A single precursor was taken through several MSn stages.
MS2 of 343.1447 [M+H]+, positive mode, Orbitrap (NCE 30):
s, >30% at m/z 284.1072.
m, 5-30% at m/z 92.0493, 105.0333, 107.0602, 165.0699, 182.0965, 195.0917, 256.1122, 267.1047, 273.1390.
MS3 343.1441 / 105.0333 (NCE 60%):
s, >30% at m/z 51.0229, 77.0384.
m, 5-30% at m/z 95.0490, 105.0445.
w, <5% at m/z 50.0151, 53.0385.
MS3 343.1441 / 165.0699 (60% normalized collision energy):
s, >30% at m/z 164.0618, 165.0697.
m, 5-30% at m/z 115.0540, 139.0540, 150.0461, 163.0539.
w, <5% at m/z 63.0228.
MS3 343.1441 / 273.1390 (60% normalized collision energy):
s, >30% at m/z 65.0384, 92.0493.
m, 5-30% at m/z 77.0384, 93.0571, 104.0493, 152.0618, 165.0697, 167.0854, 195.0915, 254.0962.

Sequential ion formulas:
C22H19N2O2+, minus C15H14N2O gives C7H5O+
C22H19N2O2+, minus C9H10N2O2 gives C13H9+
C22H19N2O2+, minus C3H2O2 gives C19H17N2+
formula	C22H18N2O2
smiles	CC1=NN(c2ccccc2)C(=O)C(c2ccccc2)(c2ccccc2)O1
name	2-methyl-4,6,6-triphenyl-4H-1,3,4-oxadiazin-5(6H)-one
